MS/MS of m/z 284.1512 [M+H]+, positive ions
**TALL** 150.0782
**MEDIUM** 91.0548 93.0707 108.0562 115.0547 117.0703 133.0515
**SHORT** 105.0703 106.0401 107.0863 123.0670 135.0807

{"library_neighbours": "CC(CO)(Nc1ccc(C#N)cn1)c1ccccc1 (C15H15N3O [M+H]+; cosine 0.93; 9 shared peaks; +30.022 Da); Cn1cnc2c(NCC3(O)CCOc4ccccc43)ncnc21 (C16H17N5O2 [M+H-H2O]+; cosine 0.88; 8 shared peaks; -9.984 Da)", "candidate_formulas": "C7H19ClFN9 (+1.2 ppm), C15H17N5O (+2.2 ppm), C15H25NS2 (+3.8 ppm), C11H25NO5S (-5.0 ppm), C12H21N5OS (-9.7 ppm); 17 CHNOPSFCl formulas within 10 ppm", "formula": "C15H17N5O", "fragments": "150.0782 C6H8N5+, 133.0515 C6H5N4+, 117.0703 C9H9+, 115.0547 C9H7+, 91.0548 C7H7+", "diagnostic_ions": "91.0548 = benzyl/tropylium", "smiles": "Cc1ccccc1C(CO)Nc1ncnc2c1ncn2C", "name": "2-[(9-methyl-9H-purin-6-yl)amino]-2-(2-methylphenyl)ethan-1-ol", "instrument": "Bruker timsTOF Pro 2", "collision_energy": "40 eV", "ccs": "165.0"}
